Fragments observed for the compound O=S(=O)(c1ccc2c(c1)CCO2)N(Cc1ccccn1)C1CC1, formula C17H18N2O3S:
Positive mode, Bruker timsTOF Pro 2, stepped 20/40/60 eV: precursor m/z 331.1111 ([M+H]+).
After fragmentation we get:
m/z	Relative	ion
91.054	0.20	C7H7+
92.050	0.27	C6H6N+
93.057	1.00	C6H7N+
119.050	0.34	C8H7O+
119.061	0.30	C7H7N2+
148.100	0.18	C9H12N2+
167.017	0.32	C8H7O2S+
331.111	0.38	C17H19N2O3S+
Ion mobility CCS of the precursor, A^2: 174.6
